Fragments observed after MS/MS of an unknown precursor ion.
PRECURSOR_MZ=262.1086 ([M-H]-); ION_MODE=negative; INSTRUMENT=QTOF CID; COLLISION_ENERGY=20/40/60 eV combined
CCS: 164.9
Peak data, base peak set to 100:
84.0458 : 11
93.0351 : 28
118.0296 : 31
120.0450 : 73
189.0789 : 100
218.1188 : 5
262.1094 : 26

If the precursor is [M-H]-, then M = 262.1086 + 1.0073 = 263.1159 Da.
The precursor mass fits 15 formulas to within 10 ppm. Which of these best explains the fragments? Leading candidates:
C14H17NO4 +0.5 ppm, 100%
C7H17N7O2S -2.2 ppm, 87%
C8H18N5O3P +4.4 ppm, 87%
C12H14FN5O -9.0 ppm, 98%
Result: C14H17NO4 (+0.5 ppm, RDBE 7). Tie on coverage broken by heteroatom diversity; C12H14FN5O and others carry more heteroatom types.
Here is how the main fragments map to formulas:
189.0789 C11H11NO2-, loss of C3H5O2
120.0450 C7H6NO-, loss of C7H10O3
118.0296 C7H4NO-, loss of C7H12O3
93.0351 C6H5O-, loss of C8H11NO3
84.0458 C4H6NO-, loss of C10H10O3
Give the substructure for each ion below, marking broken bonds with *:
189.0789 *Oc1ccccc1CNC(=O)C1(*)CC1
120.0450 *NCc1ccccc1O*
118.0296 *NCc1ccccc1O*
93.0351 *Oc1ccccc1*
Best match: CCOc1ccccc1CNC(=O)C1(C(=O)O)CC1 [C14H17NO4]
